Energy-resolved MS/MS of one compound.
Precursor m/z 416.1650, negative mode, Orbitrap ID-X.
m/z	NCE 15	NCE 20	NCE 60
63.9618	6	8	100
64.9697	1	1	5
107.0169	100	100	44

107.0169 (C3H7O2S-) is most intense at low collision energy but is overtaken by 63.9618 (O2S-) at high collision energy.
1. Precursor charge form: [M-H]-
2. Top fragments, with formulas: 107.0169 C3H7O2S-; 63.9618 O2S-
3. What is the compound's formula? C21H27N3O4S
4. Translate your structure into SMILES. CCCS(=O)(=O)N1CCCc2cc(NC(=O)Nc3ccccc3OCC)ccc21
